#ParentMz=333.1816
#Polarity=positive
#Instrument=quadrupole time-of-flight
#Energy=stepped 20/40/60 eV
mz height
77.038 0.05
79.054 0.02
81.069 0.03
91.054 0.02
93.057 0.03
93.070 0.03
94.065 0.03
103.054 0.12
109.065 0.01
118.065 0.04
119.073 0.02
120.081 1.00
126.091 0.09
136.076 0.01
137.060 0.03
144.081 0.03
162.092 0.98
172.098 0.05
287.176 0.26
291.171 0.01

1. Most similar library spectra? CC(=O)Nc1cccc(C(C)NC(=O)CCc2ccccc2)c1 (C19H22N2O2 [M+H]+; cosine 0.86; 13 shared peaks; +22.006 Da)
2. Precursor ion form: [M+H]+
3. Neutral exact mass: 332.1736
4. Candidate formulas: C18H24N2O4 (+2.2 ppm), C21H23F3 (-2.6 ppm), C13H24F4N2O3 (+6.1 ppm); 35 CHNOPSFCl formulas within 10 ppm
5. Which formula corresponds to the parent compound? C18H24N2O4
6. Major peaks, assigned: 287.176 C17H23N2O2+; 162.092 C10H12NO+; 126.091 C7H12NO+; 120.081 C8H10N+; 103.054 C8H7+
7. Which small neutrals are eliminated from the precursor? CH2O2 (formic acid (or H2O + CO)) to 287.176
8. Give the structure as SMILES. CC(=O)Nc1cccc(C(C)NC(=O)C2CCC(C(=O)O)CC2)c1
